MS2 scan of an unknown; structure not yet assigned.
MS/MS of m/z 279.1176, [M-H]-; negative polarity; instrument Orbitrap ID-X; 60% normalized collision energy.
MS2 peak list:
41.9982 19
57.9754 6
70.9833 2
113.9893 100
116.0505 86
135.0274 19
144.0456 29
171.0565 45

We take [M-H]-, so the intact neutral weighs 279.1176 + 1.0073 = 280.1249 Da.
The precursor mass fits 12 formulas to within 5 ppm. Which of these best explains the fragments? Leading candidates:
C14H20N2O2S +1.2 ppm, 100%
C13H22ClFO3 +2.6 ppm, 33%
C11H21FN2O3S -2.9 ppm, 42%
Preferred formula C14H20N2O2S -- +1.2 ppm, RDBE 6, strongest fragment support.
Product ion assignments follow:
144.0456 C9H6NO-, loss of C5H13NOS
116.0505 C8H6N-, loss of C6H13NO2S
113.9893 C3H2N2OS-, loss of C11H17O
57.9754 CNS-, loss of C13H19NO2
41.9982 CNO-, loss of C13H19NOS; cyanate
Match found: C14H20N2O2S / CC(C)(C)OC(=O)NC(Cc1ccccc1)C(N)=S
